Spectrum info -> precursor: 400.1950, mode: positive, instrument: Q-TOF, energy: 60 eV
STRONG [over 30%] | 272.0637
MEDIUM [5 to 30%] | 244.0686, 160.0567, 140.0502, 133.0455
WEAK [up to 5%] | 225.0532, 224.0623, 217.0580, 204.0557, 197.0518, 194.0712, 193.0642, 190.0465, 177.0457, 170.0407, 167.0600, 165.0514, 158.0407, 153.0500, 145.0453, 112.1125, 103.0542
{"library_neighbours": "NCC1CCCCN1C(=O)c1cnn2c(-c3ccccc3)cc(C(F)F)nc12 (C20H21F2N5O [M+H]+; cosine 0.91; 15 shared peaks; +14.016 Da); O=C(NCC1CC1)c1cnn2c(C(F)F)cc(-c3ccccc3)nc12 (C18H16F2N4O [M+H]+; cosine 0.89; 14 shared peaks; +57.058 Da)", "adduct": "[M+H]+", "neutral_mass": "399.1871", "formula": "C21H23F2N5O", "name": "7-(difluoromethyl)-5-phenyl-N-[2-(piperidin-4-yl)ethyl]pyrazolo[1,5-a]pyrimidine-3-carboxamide", "smiles": "O=C(NCCC1CCNCC1)c1cnn2c(C(F)F)cc(-c3ccccc3)nc12"}
